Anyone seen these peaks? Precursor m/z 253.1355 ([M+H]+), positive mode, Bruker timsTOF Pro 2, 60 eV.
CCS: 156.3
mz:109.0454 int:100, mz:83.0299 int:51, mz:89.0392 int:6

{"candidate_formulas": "C15H21ClO (+0.5 ppm), C6H17FN8S (+0.5 ppm), C13H17FN2O2 (+3.2 ppm), C8H18ClFN6 (+6.6 ppm), C6H14F2N8O (+9.4 ppm); 11 CHNOPSFCl formulas within 10 ppm", "formula": "C13H17FN2O2", "fragments": "109.0454 C7H6F+", "diagnostic_ions": "109.0454 = fluorobenzyl", "groups": "amide, tertiary amine, benzene ring, morpholine, aryl fluoride", "smiles": "CC1CN(Cc2ccccc2F)CC(C(N)=O)O1"}
